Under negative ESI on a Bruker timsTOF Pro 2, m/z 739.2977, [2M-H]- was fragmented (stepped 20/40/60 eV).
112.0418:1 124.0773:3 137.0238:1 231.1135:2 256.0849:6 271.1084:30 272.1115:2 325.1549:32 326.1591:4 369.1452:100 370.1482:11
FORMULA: C20H22N2O5
FRAGMENTS: 369.1452 C20H21N2O5-, 325.1549 C19H21N2O3-, 124.0773 C7H10NO-
RDBE: 11
SMILES: Cc1oc(CN(C)C(=O)C2CC(=O)N(Cc3ccccc3)C2)cc1C(=O)O
NAME: 5-{[1-(1-benzyl-5-oxopyrrolidin-3-yl)-N-methylformamido]methyl}-2-methylfuran-3-carboxylic acid
